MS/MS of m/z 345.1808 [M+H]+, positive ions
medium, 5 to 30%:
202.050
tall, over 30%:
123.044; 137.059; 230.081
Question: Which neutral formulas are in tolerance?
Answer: C19H24N2O4 (-0.2 ppm), C11H26ClFN6O3 (-1.1 ppm), C16H28ClF3O2 (+1.5 ppm), C12H30ClN4O3P (-2.6 ppm), C16H31ClF2OS (-4.9 ppm); 27 CHNOPSFCl formulas within 5 ppm
Question: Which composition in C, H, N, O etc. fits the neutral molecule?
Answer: C19H24N2O4
Question: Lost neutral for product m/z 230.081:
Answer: C6H13NO
Question: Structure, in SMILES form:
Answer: C1CN(C(=O)c2cc(C)oc2C)CCN1C(=O)c1ccoc1CCC
Question: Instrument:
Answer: Orbitrap ID-X
Question: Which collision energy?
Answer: NCE 30
